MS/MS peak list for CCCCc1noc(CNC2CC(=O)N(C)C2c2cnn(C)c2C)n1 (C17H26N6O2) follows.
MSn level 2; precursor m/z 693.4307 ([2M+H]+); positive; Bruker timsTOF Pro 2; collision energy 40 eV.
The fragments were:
strong (>30%): 316.178 [C16H22N5O2+]
medium (5-30%): 134.084 [C8H10N2+] 251.151 [C12H19N4O2+]
CCS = 266.1
